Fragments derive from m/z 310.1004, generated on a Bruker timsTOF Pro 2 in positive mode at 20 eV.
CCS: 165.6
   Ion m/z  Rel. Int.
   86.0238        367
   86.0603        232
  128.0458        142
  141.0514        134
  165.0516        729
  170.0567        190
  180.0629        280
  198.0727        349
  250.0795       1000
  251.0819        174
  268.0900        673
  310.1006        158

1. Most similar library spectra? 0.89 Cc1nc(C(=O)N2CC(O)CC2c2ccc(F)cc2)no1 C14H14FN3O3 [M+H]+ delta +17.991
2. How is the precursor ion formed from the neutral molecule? [M+H]+
3. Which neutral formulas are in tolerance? C14H13F2N3O3 (+2.0 ppm), C8H16ClN7O4 (-6.8 ppm), C22H12FN (-7.3 ppm), C11H17F2N3O3S (-8.9 ppm); 50 CHNOPSFCl formulas within 10 ppm
4. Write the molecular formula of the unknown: C14H13F2N3O3
5. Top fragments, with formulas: 268.0900 C12H12F2N3O2+, 250.0795 C12H10F2N3O+, 198.0727 C10H10F2NO+, 180.0629 C10H8F2N+, 170.0567 C6H8N3O3+, 165.0516 C10H7F2+, 86.0603 C4H8NO+, 86.0238 C3H4NO2+
6. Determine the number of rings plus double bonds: 9
7. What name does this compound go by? 5-(3,4-difluorophenyl)-1-(5-methyl-1,2,4-oxadiazole-3-carbonyl)pyrrolidin-3-ol
8. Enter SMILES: Cc1nc(C(=O)N2CC(O)CC2c2ccc(F)c(F)c2)no1
